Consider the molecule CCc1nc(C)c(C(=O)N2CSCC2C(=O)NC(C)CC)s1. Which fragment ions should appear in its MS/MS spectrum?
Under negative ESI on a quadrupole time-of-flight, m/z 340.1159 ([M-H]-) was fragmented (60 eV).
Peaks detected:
70.9970 | 1000
116.0548 | 64
158.0588 | 42
158.0645 | 272
159.0591 | 40
167.0792 | 58
167.0845 | 100
179.0286 | 31
Ion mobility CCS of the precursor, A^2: 179.3
